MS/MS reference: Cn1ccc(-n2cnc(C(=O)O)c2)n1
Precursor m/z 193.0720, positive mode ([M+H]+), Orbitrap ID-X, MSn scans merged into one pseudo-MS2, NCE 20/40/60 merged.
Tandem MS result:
abundant (above 30% of base peak)	193.0718 108.0554
less abundant (5-30%)	54.0337 175.0614 120.0555 106.0398 81.0445
low abundance (below 5%)	67.0289 52.0181 42.0338 123.0663 79.0288 93.0446 53.0385
